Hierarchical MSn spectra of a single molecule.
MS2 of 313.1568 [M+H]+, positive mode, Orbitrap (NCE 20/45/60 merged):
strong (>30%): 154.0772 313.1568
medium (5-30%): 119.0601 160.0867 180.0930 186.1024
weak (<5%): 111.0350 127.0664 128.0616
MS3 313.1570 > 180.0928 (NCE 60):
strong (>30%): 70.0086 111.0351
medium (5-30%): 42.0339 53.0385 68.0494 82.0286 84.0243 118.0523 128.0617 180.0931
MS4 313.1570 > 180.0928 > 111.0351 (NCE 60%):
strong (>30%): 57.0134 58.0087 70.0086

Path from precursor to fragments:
C16H18FN6+ -(C7H7N3)-> C9H11FN3+ -(C4H7N)-> C5H4FN2+
Which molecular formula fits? C16H17FN6. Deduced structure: Cc1ncnc(N2CCN(c3nc4ccccc4[nH]3)CC2)c1F.
